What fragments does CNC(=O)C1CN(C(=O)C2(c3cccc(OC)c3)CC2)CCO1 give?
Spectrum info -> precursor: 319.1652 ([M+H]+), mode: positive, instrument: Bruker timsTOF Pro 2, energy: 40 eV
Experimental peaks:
91.0547:568 107.0497:119 115.0546:144 117.0704:182 119.0861:114 131.0502:31 132.0577:107 147.0809:999
CCS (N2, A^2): 171.3
